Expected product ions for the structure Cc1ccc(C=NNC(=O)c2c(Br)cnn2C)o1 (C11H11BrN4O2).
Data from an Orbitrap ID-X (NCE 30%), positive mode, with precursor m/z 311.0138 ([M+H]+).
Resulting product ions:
[108.0442]=31
[186.9500]=100
[203.9766]=2
[204.9606]=66
[311.0138]=4
